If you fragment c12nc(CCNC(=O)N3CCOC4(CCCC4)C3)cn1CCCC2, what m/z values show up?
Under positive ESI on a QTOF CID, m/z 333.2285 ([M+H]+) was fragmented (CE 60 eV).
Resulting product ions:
(70.0290 2) <C3H4NO+>|(79.0542 3) <C6H7+>|(81.0700 7) <C6H9+>|(94.0526 2) <C5H6N2+>|(95.0604 3) <C5H7N2+>|(107.0608 28) <C6H7N2+>|(108.0683 16) <C6H8N2+>|(121.0761 3) <C7H9N2+>|(135.0919 3) <C8H11N2+>|(136.1000 50) <C8H12N2+>|(149.1079 100) <C9H13N2+>|(192.1137 48) <C10H14N3O+>
